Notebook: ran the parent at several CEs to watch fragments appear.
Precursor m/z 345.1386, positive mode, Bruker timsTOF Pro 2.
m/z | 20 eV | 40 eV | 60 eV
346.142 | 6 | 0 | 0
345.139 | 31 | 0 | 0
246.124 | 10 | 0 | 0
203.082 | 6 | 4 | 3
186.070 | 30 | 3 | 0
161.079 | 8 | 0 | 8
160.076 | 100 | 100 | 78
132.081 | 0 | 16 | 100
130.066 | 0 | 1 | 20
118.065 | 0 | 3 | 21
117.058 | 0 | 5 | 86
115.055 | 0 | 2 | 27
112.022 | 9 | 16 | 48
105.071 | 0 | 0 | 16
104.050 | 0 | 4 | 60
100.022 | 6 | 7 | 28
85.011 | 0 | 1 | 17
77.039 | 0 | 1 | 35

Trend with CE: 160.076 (C10H10NO+) dominant early, 132.081 (C9H10N+) dominant late.
Question: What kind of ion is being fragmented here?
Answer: [M+H]+
Question: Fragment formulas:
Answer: 246.124 C13H16N3O2+; 186.070 C7H12N3OS+; 160.076 C10H10NO+; 132.081 C9H10N+; 130.066 C9H8N+; 117.058 C8H7N+; 115.055 C9H7+; 112.022 C5H6NS+
Question: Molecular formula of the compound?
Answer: C17H20N4O2S
Question: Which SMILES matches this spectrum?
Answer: Cc1ncsc1CN(C)C(=O)NC1CC(=O)N(c2ccccc2)C1
